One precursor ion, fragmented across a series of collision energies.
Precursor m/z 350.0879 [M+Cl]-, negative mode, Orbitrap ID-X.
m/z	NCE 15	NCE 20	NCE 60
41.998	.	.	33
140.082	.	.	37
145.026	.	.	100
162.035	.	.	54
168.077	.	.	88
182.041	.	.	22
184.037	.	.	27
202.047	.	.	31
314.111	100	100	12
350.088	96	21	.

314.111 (C14H15F3N3O2-) is most intense at low collision energy but is overtaken by 145.026 (C7H4F3-) at high collision energy.
1. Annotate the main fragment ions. 314.111 C14H15F3N3O2-, 184.037 C9H5F3N-, 168.077 C7H10N3O2-, 145.026 C7H4F3-, 140.082 C6H10N3O-, 41.998 CNO-
2. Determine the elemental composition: C14H16F3N3O2
3. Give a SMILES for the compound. C(=O)(CNC(=O)c1cccc(C(F)(F)F)c1)NC1CCNC1
